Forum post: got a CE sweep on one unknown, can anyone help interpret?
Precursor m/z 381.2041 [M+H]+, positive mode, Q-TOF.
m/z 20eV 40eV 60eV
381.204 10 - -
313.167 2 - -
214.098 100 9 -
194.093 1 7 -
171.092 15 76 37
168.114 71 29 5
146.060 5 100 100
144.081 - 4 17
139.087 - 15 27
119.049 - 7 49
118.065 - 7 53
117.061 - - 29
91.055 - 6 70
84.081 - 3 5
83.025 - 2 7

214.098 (C12H12N3O+) rules the low-energy spectrum, and 146.060 (C9H8NO+) rules the high-energy one.
1. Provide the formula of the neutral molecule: C20H24N6O2
2. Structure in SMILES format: Cc1noc(C2CCCN(C(=O)NCc3ccccc3Cn3cccn3)C2)n1
